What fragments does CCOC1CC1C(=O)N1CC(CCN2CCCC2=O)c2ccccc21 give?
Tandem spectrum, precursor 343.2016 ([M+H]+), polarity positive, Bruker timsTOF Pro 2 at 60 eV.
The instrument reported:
m/z | I(rel) (%)
146.0968 | 100.0
131.0732 | 87.2
118.0653 | 75.2
98.0604 | 39.6
130.0659 | 35.8
106.0654 | 23.8
144.0814 | 20.1
117.0577 | 19.0
70.0657 | 16.7
129.0698 | 14.9
91.0541 | 8.7
156.0811 | 8.3
128.0621 | 7.0
168.0810 | 7.0
138.0915 | 7.0
169.0875 | 5.8
Ion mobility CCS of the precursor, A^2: 175.4
